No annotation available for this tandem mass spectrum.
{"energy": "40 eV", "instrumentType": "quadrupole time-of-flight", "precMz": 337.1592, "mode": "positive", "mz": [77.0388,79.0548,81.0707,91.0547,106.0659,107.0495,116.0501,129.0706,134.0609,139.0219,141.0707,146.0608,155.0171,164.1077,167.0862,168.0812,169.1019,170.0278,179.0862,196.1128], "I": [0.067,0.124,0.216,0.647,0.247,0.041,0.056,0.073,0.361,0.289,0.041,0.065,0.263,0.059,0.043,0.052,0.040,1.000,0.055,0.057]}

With [M+H]+ as the ion type, we get M = 337.1592 - 1.0073 = 336.1519.
Candidates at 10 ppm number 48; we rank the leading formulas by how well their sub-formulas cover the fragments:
C17H24N2O3S +3.5 ppm, 99%
C10H21FN8O2S +8.0 ppm, 95%
C11H25N6O2PS +6.5 ppm, 94%
C15H18F2N6O +2.7 ppm, 92%
C18H17FN6 +6.1 ppm, 78%
C17H24N2O3S accounts for the largest share of fragment intensity and is selected (+3.5 ppm, RDBE 7).
Interpreting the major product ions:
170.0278 C7H8NO2S+, loss of C10H17NO
155.0171 C7H7O2S+, loss of C10H18N2O
139.0219 C7H7OS+, loss of C10H18N2O2
134.0609 C8H8NO+, loss of C9H17NO2S
106.0659 C7H8N+, loss of C10H17NO3S
91.0547 C7H7+, loss of C10H18N2O3S; benzyl/tropylium
81.0707 C6H9+, loss of C11H16N2O3S
Assign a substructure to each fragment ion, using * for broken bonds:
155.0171 *Cc1cccc(S(*)(=O)=O)c1
134.0609 *C(=O)NCc1cccc(*)c1
106.0659 *NCc1cccc(*)c1
91.0547 *Cc1cccc(*)c1
The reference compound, S(=O)(=O)(NC(C)C)c1cccc(CNC(=O)C2CC=CCC2)c1, has the formula C17H24N2O3S.
